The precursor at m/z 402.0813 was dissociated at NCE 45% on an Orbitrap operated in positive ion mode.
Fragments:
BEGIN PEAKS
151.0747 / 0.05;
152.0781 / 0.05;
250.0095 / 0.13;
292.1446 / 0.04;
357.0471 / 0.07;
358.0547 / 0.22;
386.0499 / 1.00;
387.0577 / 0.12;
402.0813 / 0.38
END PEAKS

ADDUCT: [M+H]+
FORMULA: C19H20BrN3O2
FRAGMENTS: 387.0577 C18H18BrN3O2+, 386.0499 C18H17BrN3O2+, 358.0547 C17H17BrN3O+, 292.1446 C18H18N3O+, 250.0095 C11H11BrN2+
GROUPS: methoxy, aniline nitrogen, benzene ring, pyridine, aryl bromide
SMILES: COc1ccc(Nc2cc(C)nc3c(C)cc(Br)c(N)c23)cc1OC
